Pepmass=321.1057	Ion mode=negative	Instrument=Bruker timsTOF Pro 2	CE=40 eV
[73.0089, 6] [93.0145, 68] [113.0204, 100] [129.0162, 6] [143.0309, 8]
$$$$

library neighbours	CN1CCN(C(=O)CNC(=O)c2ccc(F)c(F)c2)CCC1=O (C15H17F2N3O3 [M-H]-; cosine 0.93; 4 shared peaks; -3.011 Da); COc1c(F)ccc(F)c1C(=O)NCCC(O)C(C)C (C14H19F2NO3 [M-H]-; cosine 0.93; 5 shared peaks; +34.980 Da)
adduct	[M-H]-
neutral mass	322.1129
formula	C16H16F2N2O3
fragments	143.0309 C7H5F2O-; 129.0162 C6H3F2O-; 113.0204 C6H3F2-; 93.0145 C6H2F-; 73.0089 C6H-
smiles	CCOc1cc(CNC(=O)c2c(F)ccc(F)c2OC)ccn1
